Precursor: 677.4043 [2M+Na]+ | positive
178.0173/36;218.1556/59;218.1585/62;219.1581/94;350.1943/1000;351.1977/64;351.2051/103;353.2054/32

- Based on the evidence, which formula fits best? C18H25N5O
- SMILES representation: Cc1cccc(CC2(O)CCN(Cc3nnnn3C3CC3)CC2)c1
- Which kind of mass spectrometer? Bruker timsTOF Pro 2
- Collision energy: 20/40/60 eV combined
- CCS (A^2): 252.6
